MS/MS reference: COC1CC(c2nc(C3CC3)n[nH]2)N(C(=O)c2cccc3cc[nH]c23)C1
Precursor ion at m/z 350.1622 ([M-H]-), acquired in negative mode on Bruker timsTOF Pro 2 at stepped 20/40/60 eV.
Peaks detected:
ProductMz,relative abundance,Annotation
350.1620,100,C19H20N5O2-
159.0564,60,C9H7N2O-
141.0460,33,C9H5N2-
148.0882,25,C8H10N3-
318.1360,18,C18H16N5O-
146.0728,6,C8H8N3-
114.0347,6,C8H4N-
116.0508,5,C8H6N-
190.0984,4,C10H12N3O-
175.0990,3,C9H11N4-
